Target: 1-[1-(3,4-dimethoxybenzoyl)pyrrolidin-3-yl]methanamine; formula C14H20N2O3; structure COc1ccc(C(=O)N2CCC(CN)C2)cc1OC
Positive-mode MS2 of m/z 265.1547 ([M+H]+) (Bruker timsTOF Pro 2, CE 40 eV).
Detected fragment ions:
77.040	13
79.055	7
94.042	8
109.066	8
121.029	3
122.037	12
137.060	32
165.055	100
